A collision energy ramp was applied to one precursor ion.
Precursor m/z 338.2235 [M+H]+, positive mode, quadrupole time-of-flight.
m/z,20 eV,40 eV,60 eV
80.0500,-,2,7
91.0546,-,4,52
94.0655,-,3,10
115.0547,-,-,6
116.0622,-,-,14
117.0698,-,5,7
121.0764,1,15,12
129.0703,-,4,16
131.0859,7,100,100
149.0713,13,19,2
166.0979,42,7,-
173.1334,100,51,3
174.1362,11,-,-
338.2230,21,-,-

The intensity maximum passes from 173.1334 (C13H17+) at low energy to 131.0859 (C10H11+) at high energy.
- Give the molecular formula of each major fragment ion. 173.1334 C13H17+, 166.0979 C8H12N3O+, 149.0713 C8H9N2O+, 131.0859 C10H11+, 129.0703 C10H9+, 121.0764 C7H9N2+, 116.0622 C9H8+, 91.0546 C7H7+
- Based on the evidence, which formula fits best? C21H27N3O
- 2D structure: CC(C)c1ccc2c(c1)C(NC(=O)C1CC1c1cnn(C)c1)CCC2
